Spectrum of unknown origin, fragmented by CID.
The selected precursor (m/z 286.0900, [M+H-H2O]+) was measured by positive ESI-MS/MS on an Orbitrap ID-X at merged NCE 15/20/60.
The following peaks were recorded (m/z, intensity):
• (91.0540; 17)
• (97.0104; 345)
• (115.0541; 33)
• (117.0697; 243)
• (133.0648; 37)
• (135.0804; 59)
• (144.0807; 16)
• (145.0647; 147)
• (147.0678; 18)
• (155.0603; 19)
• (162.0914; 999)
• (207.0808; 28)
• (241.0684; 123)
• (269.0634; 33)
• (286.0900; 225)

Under [M+H-H2O]+, neutral M equals 286.0900 + 17.0033 = 303.0933 Da.
21 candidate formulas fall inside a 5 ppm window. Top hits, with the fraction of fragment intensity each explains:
C7H19FN5O3PS +0.9 ppm, 100%
C16H17NO3S +1.2 ppm, 99%
C13H18FNO4S -2.5 ppm, 99%
Candidate C16H17NO3S preferred (+1.2 ppm, RDBE 9); candidates such as C7H19FN5O3PS achieve the same coverage only with more heteroatom kinds.
Identify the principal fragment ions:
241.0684 C15H13OS+, loss of formamide (or NH3 + CO) (CH3NO)
162.0914 C10H12NO+, loss of C6H4OS
145.0647 C10H9O+, loss of C6H7NOS
117.0697 C9H9+, loss of C7H7NO2S
97.0104 C5H5S+, loss of C11H11NO2
Product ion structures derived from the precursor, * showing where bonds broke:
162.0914 *NCC(*)c1ccc2c(c1)CCO2
145.0647 *CC(*)c1ccc2c(c1)CCO2
97.0104 *Cc1ccsc1
Everything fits O=C(Cc1ccsc1)NCC(O)c1ccc2c(c1)CCO2, a C16H17NO3S molecule.
